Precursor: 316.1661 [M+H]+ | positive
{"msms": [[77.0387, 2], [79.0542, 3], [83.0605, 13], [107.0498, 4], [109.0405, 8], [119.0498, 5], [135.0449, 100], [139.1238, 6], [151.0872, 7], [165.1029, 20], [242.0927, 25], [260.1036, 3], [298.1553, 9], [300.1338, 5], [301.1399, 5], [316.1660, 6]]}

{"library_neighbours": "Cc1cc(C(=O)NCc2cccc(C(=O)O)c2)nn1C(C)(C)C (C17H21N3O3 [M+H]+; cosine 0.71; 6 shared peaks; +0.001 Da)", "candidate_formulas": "C11H27Cl2N5O (-1.4 ppm), C17H21N3O3 (+1.7 ppm), C15H23F2N3S (+2.4 ppm), C14H25ClF3NO (+3.6 ppm), C8H26N7O2PS (-5.7 ppm); 34 CHNOPSFCl formulas within 10 ppm", "formula": "C17H21N3O3", "fragments": "298.1553 C17H20N3O2+, 242.0927 C13H12N3O2+, 165.1029 C9H13N2O+, 135.0449 C8H7O2+, 83.0605 C4H7N2+", "smiles": "Cn1nc(C(C)(C)C)cc1C(=O)NCc1cccc(C(=O)O)c1", "instrument": "Bruker timsTOF Pro 2", "collision_energy": "40 eV", "ccs": "183.1"}
